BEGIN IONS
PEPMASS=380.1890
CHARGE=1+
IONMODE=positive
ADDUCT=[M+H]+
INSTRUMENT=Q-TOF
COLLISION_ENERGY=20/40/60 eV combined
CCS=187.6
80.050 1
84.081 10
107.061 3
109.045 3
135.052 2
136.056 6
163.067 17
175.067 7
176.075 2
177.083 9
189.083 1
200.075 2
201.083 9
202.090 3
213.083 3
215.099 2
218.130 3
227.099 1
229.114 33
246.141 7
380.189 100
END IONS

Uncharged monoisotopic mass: 379.1808. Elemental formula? C21H22FN5O. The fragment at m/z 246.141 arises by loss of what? C7H6N2O. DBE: 13. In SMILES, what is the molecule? O=C(CCc1cncnc1)N1CCCCC1c1ncc(-c2cccc(F)c2)[nH]1. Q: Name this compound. 1-{2-[4-(3-fluorophenyl)-1H-imidazol-2-yl]piperidin-1-yl}-3-(pyrimidin-5-yl)propan-1-one.
